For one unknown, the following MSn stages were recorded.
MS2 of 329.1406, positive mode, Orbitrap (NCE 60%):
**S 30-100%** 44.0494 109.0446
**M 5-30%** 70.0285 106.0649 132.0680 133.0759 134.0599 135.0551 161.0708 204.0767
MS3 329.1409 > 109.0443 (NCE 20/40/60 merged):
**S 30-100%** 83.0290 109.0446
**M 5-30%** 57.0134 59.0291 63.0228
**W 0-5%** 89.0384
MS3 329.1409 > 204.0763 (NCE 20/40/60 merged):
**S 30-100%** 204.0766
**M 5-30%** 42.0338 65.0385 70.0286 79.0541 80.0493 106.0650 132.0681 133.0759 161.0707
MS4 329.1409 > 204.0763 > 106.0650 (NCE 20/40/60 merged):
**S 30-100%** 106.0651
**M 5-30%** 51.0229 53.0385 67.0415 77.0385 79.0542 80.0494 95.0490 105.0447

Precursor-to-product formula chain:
C17H18FN4O2+ -(C10H12N4O2)-> C7H6F+
C17H18FN4O2+ -(C7H8FN)-> C10H10N3O2+ -(C3H2N2O2)-> C7H8N+
Question: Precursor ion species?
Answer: [M+H]+
Question: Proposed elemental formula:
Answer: C17H17FN4O2
Question: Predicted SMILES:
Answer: O=C(NCCn1cc(-c2ccco2)cn1)NCc1ccc(F)cc1
